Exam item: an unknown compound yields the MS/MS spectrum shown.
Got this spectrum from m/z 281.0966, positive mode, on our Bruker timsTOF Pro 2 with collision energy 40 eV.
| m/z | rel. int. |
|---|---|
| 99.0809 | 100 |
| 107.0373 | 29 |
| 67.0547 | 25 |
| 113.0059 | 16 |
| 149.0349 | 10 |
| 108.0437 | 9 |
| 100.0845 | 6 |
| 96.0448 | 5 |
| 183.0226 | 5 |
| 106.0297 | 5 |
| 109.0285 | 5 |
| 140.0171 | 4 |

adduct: [M+H]+
formula: C13H16N2O3S
smiles: c1coc(C)c1-c1nnc(SC2CCCC2OC)o1
